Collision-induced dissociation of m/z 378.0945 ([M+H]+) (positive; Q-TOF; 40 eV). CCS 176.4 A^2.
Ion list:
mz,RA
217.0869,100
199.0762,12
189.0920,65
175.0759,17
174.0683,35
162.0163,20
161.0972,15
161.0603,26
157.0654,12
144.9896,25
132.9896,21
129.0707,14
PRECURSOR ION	C17H20N3O3S2+
FRAGMENTS	217.0869 C13H13O3+, 189.0920 C12H13O2+, 161.0603 C10H9O2+
FORMULA	C17H19N3O3S2
SMILES	COc1ccc2c(c1)C1(CCO2)CC1C(=O)NCc1nnc(SC)s1
